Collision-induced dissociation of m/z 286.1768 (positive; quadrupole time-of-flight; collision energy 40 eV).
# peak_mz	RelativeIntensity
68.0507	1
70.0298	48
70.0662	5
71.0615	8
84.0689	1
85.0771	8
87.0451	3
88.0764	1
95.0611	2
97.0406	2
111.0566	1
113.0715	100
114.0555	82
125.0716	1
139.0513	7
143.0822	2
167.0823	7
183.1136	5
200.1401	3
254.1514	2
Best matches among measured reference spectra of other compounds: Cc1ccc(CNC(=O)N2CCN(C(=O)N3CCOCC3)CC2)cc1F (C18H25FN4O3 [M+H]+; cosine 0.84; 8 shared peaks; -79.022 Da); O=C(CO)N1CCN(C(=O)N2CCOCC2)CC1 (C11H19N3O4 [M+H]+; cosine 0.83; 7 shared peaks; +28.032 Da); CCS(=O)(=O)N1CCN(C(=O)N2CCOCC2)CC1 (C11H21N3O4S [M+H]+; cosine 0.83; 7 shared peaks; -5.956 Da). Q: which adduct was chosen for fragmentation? [M+H]+. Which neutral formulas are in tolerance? C13H23N3O4 (+2.3 ppm), C11H25F2N3OS (+3.1 ppm), C8H24ClN7O2 (+5.3 ppm), C13H23F4NO (-7.2 ppm), C12H26F2NO2P (+9.1 ppm); 12 CHNOPSFCl formulas within 10 ppm. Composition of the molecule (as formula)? C13H23N3O4. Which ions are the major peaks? 114.0555 C5H8NO2+, 113.0715 C5H9N2O+, 70.0298 C3H4NO+. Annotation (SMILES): COCCC(=O)N1CCN(C(=O)N2CCOCC2)CC1. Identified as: 3-methoxy-1-[4-(morpholine-4-carbonyl)piperazin-1-yl]propan-1-one.
